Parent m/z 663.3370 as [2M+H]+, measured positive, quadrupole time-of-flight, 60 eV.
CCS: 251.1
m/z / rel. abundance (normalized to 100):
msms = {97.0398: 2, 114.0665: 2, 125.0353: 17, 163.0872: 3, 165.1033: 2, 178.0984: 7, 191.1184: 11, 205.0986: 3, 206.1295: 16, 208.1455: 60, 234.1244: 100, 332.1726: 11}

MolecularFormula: C16H21N5O3. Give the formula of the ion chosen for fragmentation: C32H43N10O6+. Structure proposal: c1(CC)nnc(C23CCCC2CN(C(=O)c2c[nH]c(=O)n2C)C3)o1.
